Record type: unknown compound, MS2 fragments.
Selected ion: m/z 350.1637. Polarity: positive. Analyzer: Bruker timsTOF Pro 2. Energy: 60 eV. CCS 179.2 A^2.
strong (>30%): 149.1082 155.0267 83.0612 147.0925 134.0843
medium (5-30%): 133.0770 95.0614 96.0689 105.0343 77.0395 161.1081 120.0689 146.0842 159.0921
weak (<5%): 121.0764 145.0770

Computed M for [M+H]+: 350.1637 - 1.0073 = 349.1564
Mass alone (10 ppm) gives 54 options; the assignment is C18H24ClN3O2, error +2.1 ppm, RDBE 8.
Consistent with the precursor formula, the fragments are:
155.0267 C8H8ClO+, loss of C10H17N3O
149.1082 C9H13N2+, loss of C9H12ClNO2
147.0925 C9H11N2+, loss of C9H14ClNO2
134.0843 C8H10N2+, loss of C10H15ClNO2
83.0612 C4H7N2+, loss of C14H18ClNO2
Fragment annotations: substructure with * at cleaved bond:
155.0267 *Cc1ccc(OC)c(Cl)c1
83.0612 *c1nccn1C
Final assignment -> [(3-chloro-4-methoxyphenyl)methyl][(1-methyl-1H-imidazol-2-yl)(oxan-4-yl)methyl]amine, C18H24ClN3O2, COc1ccc(CNC(c2nccn2C)C2CCOCC2)cc1Cl
